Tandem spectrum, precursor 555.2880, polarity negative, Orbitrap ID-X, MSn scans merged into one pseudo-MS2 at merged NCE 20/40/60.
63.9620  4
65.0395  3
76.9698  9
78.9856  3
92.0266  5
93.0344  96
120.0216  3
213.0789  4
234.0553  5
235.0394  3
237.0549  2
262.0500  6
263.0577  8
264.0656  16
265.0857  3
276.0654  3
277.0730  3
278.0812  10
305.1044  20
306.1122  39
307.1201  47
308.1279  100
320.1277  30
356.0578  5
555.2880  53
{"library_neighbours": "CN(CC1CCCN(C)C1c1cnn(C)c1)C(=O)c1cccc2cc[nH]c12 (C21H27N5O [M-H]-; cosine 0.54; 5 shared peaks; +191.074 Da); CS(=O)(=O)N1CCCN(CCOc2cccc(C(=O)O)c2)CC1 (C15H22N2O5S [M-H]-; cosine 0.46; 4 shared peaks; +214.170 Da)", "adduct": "[M-H]-", "candidate_formulas": "C25H49ClN2O7S (+0.7 ppm), C24H38F6N6O2 (-1.4 ppm), C23H40N8O8 (-2.9 ppm), C31H44N2O5S (-3.3 ppm); 142 CHNOPSFCl formulas within 5 ppm", "formula": "C31H44N2O5S", "precursor_ion": "C31H43N2O5S-", "name": "Dronedarone", "smiles": "CCCCc1oc2ccc(NS(C)(=O)=O)cc2c1C(=O)c1ccc(OCCCN(CCCC)CCCC)cc1"}
